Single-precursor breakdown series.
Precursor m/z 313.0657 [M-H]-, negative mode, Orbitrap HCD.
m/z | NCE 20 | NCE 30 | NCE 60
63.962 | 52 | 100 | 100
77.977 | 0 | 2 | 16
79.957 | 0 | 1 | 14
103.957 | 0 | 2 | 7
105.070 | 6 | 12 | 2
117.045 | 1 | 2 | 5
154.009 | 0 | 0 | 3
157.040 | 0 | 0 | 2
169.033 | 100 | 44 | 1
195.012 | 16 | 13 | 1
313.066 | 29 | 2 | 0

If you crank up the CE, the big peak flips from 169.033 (C8H9O2S-) to 63.962 (O2S-).
Q: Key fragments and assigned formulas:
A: 195.012 C9H7O3S-, 169.033 C8H9O2S-, 79.957 O3S-, 77.977 CH2O2S-, 63.962 O2S-
Q: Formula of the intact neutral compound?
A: C16H14N2O3S
Q: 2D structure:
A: N#Cc1ccc(NC(=O)CS(=O)(=O)Cc2ccccc2)cc1
